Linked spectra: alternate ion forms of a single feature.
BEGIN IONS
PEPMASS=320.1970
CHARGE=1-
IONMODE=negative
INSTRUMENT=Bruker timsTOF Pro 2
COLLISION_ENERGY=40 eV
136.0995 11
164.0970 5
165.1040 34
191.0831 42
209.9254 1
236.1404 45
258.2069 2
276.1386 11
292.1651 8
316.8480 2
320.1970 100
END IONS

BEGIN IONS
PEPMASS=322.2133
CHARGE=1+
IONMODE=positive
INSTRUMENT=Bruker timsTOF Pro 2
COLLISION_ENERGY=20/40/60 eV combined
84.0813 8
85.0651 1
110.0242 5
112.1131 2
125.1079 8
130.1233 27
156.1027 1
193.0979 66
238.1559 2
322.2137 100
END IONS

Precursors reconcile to 321.2043 from 320.1970 as [M-H]-; 321.2060 from 322.2133 as [M+H]+.
{"formula": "C17H27N3O3", "fragments": "from the [M+H]+ precursor, 193.0979 C10H13N2O2+; 130.1233 C7H16NO+; 125.1079 C7H13N2+; 84.0813 C5H10N+", "smiles": "CCN(CC1CCCO1)C(=O)c1c(C)nc(C(C)(C)C)[nH]c1=O"}
